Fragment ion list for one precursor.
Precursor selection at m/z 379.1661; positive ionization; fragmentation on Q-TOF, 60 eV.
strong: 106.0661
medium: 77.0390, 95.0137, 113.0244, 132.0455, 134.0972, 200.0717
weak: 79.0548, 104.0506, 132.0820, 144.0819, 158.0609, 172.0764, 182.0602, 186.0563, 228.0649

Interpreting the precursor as [M+H]+ gives M = 379.1661 - 1.0073, i.e. 378.1588 Da.
Note: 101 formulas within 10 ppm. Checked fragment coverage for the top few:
C19H23FN2O5 -0.7 ppm, 99%
C13H24FN6O4P +2.0 ppm, 97%
C22H22N2O4 +2.3 ppm, 99%
C12H20F2N8O4 +3.3 ppm, 99%
C13H27N6O3PS -3.9 ppm, 98%
Tied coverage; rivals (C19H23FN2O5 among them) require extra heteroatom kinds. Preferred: C22H22N2O4, +2.3 ppm, RDBE 13.
Fragments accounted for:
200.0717 C12H10NO2+, loss of C10H13NO2
186.0563 C11H8NO2+, loss of C11H15NO2
134.0972 C9H12N+, loss of C13H11NO4
132.0455 C8H6NO+, loss of C14H17NO3
113.0244 C5H5O3+, loss of C17H18N2O
106.0661 C7H8N+, loss of C15H15NO4
95.0137 C5H3O2+, loss of C17H20N2O2
77.0390 C6H5+, loss of C16H18N2O4; phenyl
Answer: C22H22N2O4, O=C(Cc1ccc(NC(=O)C2(C(=O)O)CC2)cc1)N1CCCc2ccccc21
